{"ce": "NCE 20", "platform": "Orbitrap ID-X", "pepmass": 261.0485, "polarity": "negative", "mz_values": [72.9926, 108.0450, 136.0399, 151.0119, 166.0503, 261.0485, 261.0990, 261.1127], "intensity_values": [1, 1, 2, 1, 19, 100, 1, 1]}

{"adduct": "[M-H]-", "neutral_mass": "262.0565", "precursor_ion": "C10H8F3N2O3-", "formula": "C10H9F3N2O3", "rdbe": "6", "groups": "amide, trifluoromethyl", "smiles": "O=C(Nc1cc(C(F)(F)F)no1)C1C2COCC21"}
